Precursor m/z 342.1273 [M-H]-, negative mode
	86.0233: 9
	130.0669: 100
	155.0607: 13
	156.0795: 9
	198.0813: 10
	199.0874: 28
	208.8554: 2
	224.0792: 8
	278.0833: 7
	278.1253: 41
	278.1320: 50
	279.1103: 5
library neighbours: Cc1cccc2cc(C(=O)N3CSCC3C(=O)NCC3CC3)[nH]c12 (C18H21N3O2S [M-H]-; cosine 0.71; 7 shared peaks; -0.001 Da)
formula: C18H21N3O2S
fragments: 199.0874 C12H11N2O-; 198.0813 C12H10N2O-; 155.0607 C10H7N2-; 130.0669 C9H8N-
smiles: Cc1ccc2cc(C(=O)N3CSCC3C(=O)NCC3CC3)[nH]c2c1
instrument: Bruker timsTOF Pro 2
collision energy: 40 eV
ccs: 193.3
